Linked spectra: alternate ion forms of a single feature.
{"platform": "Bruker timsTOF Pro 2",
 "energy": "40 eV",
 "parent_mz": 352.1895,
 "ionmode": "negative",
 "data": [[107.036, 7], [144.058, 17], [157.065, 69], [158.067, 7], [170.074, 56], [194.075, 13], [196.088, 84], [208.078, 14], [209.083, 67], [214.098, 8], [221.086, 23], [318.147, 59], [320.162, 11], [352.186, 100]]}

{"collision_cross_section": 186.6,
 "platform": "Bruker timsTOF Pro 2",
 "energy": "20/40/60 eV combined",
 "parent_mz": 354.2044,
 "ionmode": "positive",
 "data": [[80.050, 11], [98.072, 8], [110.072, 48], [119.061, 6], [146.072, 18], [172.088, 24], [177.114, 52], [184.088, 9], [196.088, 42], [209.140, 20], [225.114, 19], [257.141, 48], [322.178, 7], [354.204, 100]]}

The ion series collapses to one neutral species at 353.1968 from 352.1895 as [M-H]-; 353.1971 from 354.2044 as [M+H]+.
Formula	C18H23N7O
Fragments	from the [M+H]+ precursor, 257.141 C14H17N4O+, 196.088 C12H10N3+, 177.114 C9H13N4+, 172.088 C10H10N3+, 110.072 C5H8N3+
Smiles	COC1CC(c2nc(-c3cccnc3)c[nH]2)N(Cc2nnc(C)n2C)C1
